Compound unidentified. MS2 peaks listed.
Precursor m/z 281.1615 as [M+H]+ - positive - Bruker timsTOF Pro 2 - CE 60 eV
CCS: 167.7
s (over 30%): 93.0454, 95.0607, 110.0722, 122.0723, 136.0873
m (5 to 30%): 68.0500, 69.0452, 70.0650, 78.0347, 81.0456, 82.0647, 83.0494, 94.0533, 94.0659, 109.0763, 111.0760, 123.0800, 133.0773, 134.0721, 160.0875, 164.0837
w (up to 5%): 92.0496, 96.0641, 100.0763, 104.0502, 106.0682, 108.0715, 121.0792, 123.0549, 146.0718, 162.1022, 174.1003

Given [M+H]+, one obtains M = 281.1615 - 1.0073 = 280.1542 Da.
Accurate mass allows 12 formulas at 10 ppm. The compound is C13H20N4O3 (+2.4 ppm, 6 rings plus double bonds).
Breaking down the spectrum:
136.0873 C7H10N3+, loss of C6H11NO3
122.0723 C6H8N3+, loss of C7H13NO3
110.0722 C5H8N3+, loss of C8H13NO3
95.0607 C5H7N2+, loss of C8H14N2O3
93.0454 C5H5N2+, loss of C8H16N2O3
Our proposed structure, COCC(=O)NC1CCOCC1Nc1ccnc(C)n1, matches the formula C13H20N4O3.
